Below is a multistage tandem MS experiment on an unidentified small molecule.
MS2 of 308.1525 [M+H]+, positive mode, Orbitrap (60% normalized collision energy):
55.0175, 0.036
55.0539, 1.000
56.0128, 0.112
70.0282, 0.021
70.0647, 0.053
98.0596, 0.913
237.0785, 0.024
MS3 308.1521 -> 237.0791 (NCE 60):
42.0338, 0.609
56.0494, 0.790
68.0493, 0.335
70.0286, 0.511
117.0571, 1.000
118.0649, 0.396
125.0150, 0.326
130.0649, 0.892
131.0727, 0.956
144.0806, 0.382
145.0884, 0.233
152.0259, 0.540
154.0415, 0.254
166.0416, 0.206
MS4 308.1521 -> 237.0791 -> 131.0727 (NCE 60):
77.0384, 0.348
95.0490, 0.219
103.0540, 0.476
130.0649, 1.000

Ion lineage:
C16H23ClN3O+ -(C4H9N)-> C12H14ClN2O+ -(C3H5ClNO)-> C9H9N+
From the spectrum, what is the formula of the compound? C16H22ClN3O. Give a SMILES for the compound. N1(c2cc(Cl)ccc2C)CCN(C(=O)N2CCCC2)CC1.
